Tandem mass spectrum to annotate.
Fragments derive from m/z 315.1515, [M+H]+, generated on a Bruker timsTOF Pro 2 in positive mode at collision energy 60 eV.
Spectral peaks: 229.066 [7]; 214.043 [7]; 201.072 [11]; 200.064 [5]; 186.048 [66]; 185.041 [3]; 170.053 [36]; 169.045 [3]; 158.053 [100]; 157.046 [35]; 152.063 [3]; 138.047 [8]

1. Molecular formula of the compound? C18H19FN2O2
2. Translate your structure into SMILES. COc1ccc(-c2ccc(C(=O)N3CCC(N)C3)c(F)c2)cc1
